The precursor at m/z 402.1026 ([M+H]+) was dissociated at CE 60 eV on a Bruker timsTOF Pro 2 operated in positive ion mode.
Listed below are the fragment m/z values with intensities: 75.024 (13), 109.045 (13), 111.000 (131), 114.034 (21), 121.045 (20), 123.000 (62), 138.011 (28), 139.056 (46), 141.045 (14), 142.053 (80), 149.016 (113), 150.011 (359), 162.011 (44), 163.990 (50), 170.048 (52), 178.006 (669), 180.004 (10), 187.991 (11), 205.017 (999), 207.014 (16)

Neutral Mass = 401.0942
Candidate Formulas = C17H24Cl2F3NS (-1.3 ppm), C20H17ClFN3O3 (+2.7 ppm), C15H17F2N5O4S (-4.0 ppm); 180 CHNOPSFCl formulas within 10 ppm
Formula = C20H17ClFN3O3
Fragments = 162.011 C9H5ClN+; 139.056 C8H8FO+; 111.000 C6H4Cl+
Groups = ester; amide; methoxy; benzene ring; pyrazole; aryl fluoride; aryl chloride
Smiles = COC(=O)C(CNC(=O)c1c[nH]nc1-c1ccc(Cl)cc1)c1ccc(F)cc1
